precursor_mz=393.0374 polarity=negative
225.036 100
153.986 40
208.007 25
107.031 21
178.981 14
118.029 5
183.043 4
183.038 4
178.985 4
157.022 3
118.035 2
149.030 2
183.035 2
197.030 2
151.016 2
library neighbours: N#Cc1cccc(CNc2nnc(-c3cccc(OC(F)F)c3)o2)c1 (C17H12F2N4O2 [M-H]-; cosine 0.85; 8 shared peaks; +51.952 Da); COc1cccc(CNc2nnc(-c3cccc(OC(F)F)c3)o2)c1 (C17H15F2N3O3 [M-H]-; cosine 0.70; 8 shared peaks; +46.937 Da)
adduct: [M-H]-
candidate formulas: C17H10ClF3N4O2 (+0.6 ppm), C18H5F3N6O2 (+5.2 ppm), C12H8ClF5N8 (-8.6 ppm), C17H9F3N2O6 (+8.6 ppm); 231 CHNOPSFCl formulas within 10 ppm
formula: C17H10ClF3N4O2
smiles: N#Cc1c(F)ccc(CNc2nnc(-c3cccc(OC(F)F)c3)o2)c1Cl
instrument: Bruker timsTOF Pro 2
collision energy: 40 eV
ccs: 190.7
